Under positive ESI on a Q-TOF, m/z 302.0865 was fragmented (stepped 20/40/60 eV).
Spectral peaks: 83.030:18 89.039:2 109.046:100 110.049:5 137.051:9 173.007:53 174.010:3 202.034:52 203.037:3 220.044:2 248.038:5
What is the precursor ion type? [M+H]+
What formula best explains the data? C13H16FNO4S
Resolved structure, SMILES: c1cc(F)c(C)cc1S(=O)(=O)N(CC(=O)O)C1CCC1
Which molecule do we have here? 2-(N-cyclobutyl-4-fluoro-3-methylbenzenesulfonamido)acetic acid
